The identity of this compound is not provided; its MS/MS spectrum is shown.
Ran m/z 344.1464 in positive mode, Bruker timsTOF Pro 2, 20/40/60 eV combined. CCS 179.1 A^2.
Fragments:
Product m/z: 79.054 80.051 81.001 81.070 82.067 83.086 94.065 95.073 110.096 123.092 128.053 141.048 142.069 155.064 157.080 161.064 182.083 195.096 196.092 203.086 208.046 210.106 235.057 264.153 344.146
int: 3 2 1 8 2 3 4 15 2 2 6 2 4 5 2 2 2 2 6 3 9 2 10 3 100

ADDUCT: [M+H]+
FORMULA: C15H25N3O2S2
SMILES: CS(=O)(=O)CC1CCN(c2nc(C3CCCCC3)ns2)CC1
